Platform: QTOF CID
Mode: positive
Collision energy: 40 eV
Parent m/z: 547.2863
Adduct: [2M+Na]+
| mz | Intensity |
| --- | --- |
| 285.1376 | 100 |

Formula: C15H19FN2O
